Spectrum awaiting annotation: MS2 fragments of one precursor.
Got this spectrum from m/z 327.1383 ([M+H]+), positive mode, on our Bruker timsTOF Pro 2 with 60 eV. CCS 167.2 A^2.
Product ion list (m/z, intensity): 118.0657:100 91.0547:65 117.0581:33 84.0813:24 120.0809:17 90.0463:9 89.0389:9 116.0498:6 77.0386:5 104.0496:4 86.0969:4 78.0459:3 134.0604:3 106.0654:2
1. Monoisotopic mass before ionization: 326.1300
2. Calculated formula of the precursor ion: C15H23N2O4S+
3. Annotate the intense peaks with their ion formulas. 120.0809 C8H10N+, 118.0657 C8H8N+, 117.0581 C8H7N+, 116.0498 C8H6N+, 91.0547 C7H7+, 90.0463 C7H6+, 89.0389 C7H5+, 84.0813 C5H10N+
4. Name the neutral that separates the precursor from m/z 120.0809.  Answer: C7H13NO4S
5. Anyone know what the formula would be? C15H22N2O4S
6. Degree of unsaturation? 6
7. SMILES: COC(=O)CNc1ccc(C)c(S(=O)(=O)N2CCCCC2)c1
